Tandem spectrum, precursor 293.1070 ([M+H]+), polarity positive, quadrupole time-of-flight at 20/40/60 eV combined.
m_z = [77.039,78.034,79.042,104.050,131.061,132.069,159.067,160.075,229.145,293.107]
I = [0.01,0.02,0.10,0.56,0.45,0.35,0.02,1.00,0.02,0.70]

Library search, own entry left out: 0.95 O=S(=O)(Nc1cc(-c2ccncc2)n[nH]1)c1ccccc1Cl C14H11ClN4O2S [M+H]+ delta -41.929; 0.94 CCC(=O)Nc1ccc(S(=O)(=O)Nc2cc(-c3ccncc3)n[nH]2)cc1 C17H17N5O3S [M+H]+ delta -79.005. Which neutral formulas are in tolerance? C7H15F3N4O5 (+0.9 ppm), C13H16N4O2S (+1.1 ppm), C8H11F3N8O (-3.7 ppm), C10H15ClF2N6 (-6.0 ppm); 40 CHNOPSFCl formulas within 10 ppm. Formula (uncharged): C13H16N4O2S. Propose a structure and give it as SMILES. C1CC1CCS(=O)(=O)Nc1cc(-c2ccncc2)n[nH]1.
